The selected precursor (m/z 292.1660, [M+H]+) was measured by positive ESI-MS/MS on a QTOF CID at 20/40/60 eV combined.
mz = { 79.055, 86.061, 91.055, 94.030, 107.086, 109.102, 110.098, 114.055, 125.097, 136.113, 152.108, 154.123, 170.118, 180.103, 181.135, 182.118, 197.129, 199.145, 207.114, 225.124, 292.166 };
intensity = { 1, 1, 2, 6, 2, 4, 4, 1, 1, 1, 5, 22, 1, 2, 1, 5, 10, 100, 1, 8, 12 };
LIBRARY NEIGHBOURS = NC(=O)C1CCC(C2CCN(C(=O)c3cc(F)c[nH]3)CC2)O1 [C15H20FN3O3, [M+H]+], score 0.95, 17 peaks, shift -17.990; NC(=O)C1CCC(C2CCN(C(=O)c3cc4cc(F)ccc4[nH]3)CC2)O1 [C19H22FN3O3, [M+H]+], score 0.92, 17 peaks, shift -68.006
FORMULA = C15H21N3O3
RDBE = 7
GROUPS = amide, piperidine
SMILES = C1CC(C(N)=O)OC1C1CCN(C(=O)c2ccc[nH]2)CC1
NAME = (2R,5S)-5-[1-(1H-pyrrole-2-carbonyl)piperidin-4-yl]oxolane-2-carboxamide
